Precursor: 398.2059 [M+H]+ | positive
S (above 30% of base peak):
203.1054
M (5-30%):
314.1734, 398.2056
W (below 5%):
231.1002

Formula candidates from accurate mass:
C15H24FN9O3 (0.0 ppm), C11H28F4N7O2P (+2.0 ppm), C20H26F3N3O2 (+2.3 ppm), C14H28F5N3O4 (-3.5 ppm); 73 CHNOPSFCl formulas within 10 ppm
Q: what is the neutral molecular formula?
C20H26F3N3O2
What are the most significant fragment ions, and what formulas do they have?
314.1734 C17H23F3NO+, 203.1054 C11H14F3+
Putative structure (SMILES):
Cc1noc(C2CCCCN2C(=O)C23CC4CC(C2)CC(C(F)(F)F)(C4)C3)n1
Instrument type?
Bruker timsTOF Pro 2
CE:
20 eV
CCS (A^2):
188.2
